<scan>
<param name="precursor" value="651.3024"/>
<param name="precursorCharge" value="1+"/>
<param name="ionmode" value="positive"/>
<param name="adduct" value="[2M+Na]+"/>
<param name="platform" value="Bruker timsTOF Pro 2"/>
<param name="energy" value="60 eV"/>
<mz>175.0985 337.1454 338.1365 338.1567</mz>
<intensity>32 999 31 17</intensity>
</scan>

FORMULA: C14H20F2N4O2
SMILES: O=C(N1CCCCC1c1nc[nH]n1)C(F)(F)C1(O)CCCC1
NAME: 2,2-difluoro-2-(1-hydroxycyclopentyl)-1-[2-(1H-1,2,4-triazol-3-yl)piperidin-1-yl]ethan-1-one
